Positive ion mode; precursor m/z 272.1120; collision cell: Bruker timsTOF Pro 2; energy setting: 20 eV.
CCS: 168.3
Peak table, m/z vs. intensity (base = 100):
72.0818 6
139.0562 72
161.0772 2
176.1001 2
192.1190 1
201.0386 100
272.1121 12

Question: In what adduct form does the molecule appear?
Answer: [M+H]+
Question: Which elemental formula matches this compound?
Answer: C13H18FNO2S
Question: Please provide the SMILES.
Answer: C=C(C)CNC(C)c1ccc(S(C)(=O)=O)c(F)c1
Question: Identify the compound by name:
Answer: [1-(3-fluoro-4-methanesulfonylphenyl)ethyl](2-methylprop-2-en-1-yl)amine
